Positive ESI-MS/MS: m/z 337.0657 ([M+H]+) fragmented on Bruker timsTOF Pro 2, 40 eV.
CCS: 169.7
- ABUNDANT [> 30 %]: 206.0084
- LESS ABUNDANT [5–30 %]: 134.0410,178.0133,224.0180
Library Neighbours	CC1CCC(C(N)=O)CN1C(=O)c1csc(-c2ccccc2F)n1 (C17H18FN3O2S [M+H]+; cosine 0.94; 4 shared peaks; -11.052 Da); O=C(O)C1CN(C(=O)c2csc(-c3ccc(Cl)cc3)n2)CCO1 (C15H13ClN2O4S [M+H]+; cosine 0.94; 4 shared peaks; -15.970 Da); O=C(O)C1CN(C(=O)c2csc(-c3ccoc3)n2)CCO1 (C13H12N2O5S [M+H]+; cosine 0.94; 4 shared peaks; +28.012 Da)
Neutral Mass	336.0580
Candidate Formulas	C15H13FN2O4S (+1.2 ppm), C15H11ClF2N4O (-1.6 ppm), C10H20Cl2FN2O3P (+3.5 ppm); 113 CHNOPSFCl formulas within 10 ppm
Formula	C15H13FN2O4S
Precursor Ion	C15H14FN2O4S+
Fragments	206.0084 C10H5FNOS+
Groups	carboxylic acid; amide; benzene ring; morpholine; thiazole; aryl fluoride
Smiles	O=C(O)C1CN(C(=O)c2csc(-c3ccccc3F)n2)CCO1
